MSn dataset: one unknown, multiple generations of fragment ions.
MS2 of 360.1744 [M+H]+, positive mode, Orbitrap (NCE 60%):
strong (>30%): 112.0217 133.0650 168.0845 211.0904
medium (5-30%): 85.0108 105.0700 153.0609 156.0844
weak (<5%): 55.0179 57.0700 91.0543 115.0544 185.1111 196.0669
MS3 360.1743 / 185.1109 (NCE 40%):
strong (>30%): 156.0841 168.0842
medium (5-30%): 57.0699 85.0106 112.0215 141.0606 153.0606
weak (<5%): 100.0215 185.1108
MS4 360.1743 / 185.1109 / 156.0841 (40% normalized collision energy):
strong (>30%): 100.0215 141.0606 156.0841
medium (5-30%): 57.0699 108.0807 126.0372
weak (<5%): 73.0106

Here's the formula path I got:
C19H26N3O2S+, minus C10H9NO2 gives C9H17N2S+, minus CH3N gives C8H14NS+
So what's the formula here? C19H25N3O2S. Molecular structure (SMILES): CC(C)(C)c1nc(CCNC(=O)NC2c3ccccc3CC2O)cs1.
